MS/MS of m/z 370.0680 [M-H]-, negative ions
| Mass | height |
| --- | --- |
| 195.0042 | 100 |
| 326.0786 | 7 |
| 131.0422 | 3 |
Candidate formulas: C15H15F2N3O4S (+0.4 ppm), C13H14F5N3O2S (+7.0 ppm), C14H17N3O7S (-9.3 ppm); 135 CHNOPSFCl formulas within 10 ppm
Anyone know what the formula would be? C15H15F2N3O4S
Determine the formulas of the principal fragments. 326.0786 C14H14F2N3O2S-; 195.0042 C5H5F2N2O2S-; 131.0422 C5H5F2N2-
Annotation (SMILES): O=C(O)C1CCN(S(=O)(=O)c2cnn(CC(F)F)c2)c2ccccc21
Q: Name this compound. 1-{[1-(2,2-difluoroethyl)-1H-pyrazol-4-yl]sulfonyl}-1,2,3,4-tetrahydroquinoline-4-carboxylic acid
MS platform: Bruker timsTOF Pro 2
Collision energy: 20 eV
Collision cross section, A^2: 169.3
